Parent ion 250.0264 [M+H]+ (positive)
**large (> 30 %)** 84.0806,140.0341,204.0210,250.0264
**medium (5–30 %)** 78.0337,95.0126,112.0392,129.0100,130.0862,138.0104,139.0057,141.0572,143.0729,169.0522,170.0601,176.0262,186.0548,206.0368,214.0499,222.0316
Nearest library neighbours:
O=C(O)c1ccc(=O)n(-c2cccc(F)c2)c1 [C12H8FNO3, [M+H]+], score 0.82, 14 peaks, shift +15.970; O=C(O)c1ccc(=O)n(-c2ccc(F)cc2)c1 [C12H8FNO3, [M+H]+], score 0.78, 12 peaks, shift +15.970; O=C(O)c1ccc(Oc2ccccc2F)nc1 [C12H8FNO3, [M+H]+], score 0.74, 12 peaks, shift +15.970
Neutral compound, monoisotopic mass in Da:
249.0193
Formula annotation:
C12H8ClNO3
Which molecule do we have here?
1-(3-chlorophenyl)-6-oxo-1,6-dihydropyridine-3-carboxylic acid
Any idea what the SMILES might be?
O=C(O)c1ccc(=O)n(-c2cccc(Cl)c2)c1
Which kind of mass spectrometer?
Orbitrap ID-X
Which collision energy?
NCE 45%
